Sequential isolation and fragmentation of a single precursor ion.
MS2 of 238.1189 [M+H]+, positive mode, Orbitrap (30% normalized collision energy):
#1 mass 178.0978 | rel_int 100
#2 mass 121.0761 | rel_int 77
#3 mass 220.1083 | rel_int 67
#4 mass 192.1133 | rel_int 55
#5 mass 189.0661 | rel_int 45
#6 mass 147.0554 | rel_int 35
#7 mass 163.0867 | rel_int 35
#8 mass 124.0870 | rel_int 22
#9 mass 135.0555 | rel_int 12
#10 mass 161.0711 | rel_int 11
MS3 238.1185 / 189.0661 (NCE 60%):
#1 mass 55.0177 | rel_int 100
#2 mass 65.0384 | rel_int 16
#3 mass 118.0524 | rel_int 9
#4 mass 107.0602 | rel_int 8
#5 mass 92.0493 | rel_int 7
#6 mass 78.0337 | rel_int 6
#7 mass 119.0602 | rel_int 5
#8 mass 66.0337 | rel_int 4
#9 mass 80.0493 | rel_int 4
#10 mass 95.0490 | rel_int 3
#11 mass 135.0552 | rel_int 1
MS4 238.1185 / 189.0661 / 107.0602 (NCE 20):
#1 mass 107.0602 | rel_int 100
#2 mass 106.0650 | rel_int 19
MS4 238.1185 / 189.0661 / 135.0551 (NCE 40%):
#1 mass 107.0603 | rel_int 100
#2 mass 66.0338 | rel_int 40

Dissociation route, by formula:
C11H16N3O3+, minus CH7NO gives C10H9N2O2+, minus C4H2O2 gives C6H7N2+
C11H16N3O3+, minus CH7NO gives C10H9N2O2+, minus C3H2O gives C7H7N2O+
{"formula": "C11H15N3O3", "smiles": "CN1C(=O)CCC(C(=O)O)C1c1cnn(C)c1"}
